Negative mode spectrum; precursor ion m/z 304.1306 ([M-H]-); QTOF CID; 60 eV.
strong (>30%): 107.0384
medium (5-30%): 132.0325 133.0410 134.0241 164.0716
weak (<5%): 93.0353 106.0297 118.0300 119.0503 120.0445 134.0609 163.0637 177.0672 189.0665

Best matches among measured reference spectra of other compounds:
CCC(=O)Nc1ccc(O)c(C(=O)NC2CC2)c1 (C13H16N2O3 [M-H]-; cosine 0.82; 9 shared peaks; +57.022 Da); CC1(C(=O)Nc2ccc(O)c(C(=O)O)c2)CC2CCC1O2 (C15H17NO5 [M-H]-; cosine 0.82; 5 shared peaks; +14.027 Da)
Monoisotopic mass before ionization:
305.1376
Which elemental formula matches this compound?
C15H19N3O4
Give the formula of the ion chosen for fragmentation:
C15H18N3O4-
Major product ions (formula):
189.0665 C10H9N2O2-; 164.0716 C9H10NO2-; 134.0241 C7H4NO2-; 133.0410 C7H5N2O-; 107.0384 C6H5NO-
Deduced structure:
CCC(=O)Nc1ccc(O)c(C(=O)NC2CCCNC2=O)c1
